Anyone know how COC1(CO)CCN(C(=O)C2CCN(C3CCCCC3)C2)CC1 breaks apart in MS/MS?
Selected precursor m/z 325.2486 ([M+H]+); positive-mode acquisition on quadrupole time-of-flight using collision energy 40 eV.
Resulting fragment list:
M/Z abundance assignment
180.1390 100.0 C11H18NO+
325.2485 43.4 C18H33N2O3+
214.1445 32.2 C11H20NO3+
243.1707 28.4 C12H23N2O3+
114.0917 27.8 C6H12NO+
98.0605 21.3 C5H8NO+
126.0917 15.3 C7H12NO+
158.1181 14.7 C8H16NO2+
